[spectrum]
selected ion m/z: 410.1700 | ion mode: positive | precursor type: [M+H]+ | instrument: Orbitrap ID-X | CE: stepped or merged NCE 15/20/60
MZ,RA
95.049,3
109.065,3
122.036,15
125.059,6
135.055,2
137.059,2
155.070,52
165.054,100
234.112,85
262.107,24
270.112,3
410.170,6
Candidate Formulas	C14H28Cl2F3N5O (+1.0 ppm), C15H25F6N3OS (+1.2 ppm), C14H24F5N3O5 (-2.2 ppm), C22H23N3O5 (-2.6 ppm); 70 CHNOPSFCl formulas within 5 ppm
Formula	C22H23N3O5
Smiles	COc1ccc(-c2noc(C3CCCN3C(=O)c3c(OC)cccc3OC)n2)cc1
Name	5-[1-(2,6-DIMETHOXYBENZOYL)PYRROLIDIN-2-YL]-3-(4-METHOXYPHENYL)-1,2,4-OXADIAZOLE
